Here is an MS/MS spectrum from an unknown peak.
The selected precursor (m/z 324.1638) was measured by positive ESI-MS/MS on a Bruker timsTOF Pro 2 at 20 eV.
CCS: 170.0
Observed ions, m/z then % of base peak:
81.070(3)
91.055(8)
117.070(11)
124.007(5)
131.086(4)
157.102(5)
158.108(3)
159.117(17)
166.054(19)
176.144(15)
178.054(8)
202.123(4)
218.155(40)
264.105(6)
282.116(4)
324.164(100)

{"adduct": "[M+H]+", "neutral_mass": "323.1555", "precursor_ion": "C17H26NO3S+", "fragments": "264.105 C14H18NO2S+; 218.155 C14H20NO+; 178.054 C6H12NO3S+; 176.144 C12H18N+; 166.054 C5H12NO3S+; 159.117 C12H15+; 117.070 C9H9+; 91.055 C7H7+", "diagnostic_ions": "91.055 = benzyl/tropylium", "formula": "C17H25NO3S", "rdbe": "6", "groups": "amide, benzene ring, piperidine", "smiles": "CC(C)S(=O)(=O)CC(=O)N1CCCCC1Cc1ccccc1"}
